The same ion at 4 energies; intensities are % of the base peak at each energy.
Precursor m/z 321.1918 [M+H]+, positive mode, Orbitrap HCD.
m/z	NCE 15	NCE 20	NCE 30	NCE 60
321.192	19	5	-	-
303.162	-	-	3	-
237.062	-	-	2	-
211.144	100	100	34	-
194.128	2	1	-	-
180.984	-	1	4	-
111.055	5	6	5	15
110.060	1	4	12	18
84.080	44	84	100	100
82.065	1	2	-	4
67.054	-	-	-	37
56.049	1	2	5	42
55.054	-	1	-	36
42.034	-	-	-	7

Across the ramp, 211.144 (C11H19N2O2+) is the base peak at the low end and 84.080 (C5H10N+) at the high end.
1. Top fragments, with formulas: 211.144 C11H19N2O2+, 111.055 C5H7N2O+, 110.060 C6H8NO+, 84.080 C5H10N+, 67.054 C5H7+, 56.049 C3H6N+, 55.054 C4H7+
2. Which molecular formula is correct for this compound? C16H24N4O3
3. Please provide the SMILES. Cc1cnc(OC2CCN(C(=O)NCC3CCCO3)CC2)nc1
